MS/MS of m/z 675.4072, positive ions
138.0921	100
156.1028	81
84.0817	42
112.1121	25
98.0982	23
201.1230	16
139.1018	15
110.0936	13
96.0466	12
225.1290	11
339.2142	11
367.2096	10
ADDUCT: [2M+H]+
FORMULA: C17H27N3O4
SMILES: COC(=O)C1(C)CN(C(=O)NC2CC(=O)N(C3CC3C)C2)CC1C
INSTRUMENT: Bruker timsTOF Pro 2
COLLISION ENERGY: 60 eV
CCS: 250.3
